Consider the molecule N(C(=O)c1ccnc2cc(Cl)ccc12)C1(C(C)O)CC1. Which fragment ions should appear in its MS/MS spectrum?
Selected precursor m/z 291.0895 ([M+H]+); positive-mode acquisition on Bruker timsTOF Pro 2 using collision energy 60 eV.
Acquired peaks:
m=77.0386 h=2.6 = C6H5+
m=101.0369 h=2.1
m=127.0423 h=2.1 = C9H5N+
m=128.0502 h=49.2 = C9H6N+
m=136.0080 h=9.2
m=154.0665 h=9.5
m=155.0759 h=4.9
m=156.0823 h=3.3
m=162.0115 h=5.6 = C9H5ClN+
m=163.0190 h=100.0
m=166.0649 h=6.0
m=167.0742 h=11.4
m=177.0357 h=9.5
m=183.0692 h=2.8
m=189.0211 h=2.2 = C10H6ClN2+
m=190.0416 h=2.3
m=201.0330 h=2.3
m=202.0422 h=2.5
CCS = 169.6
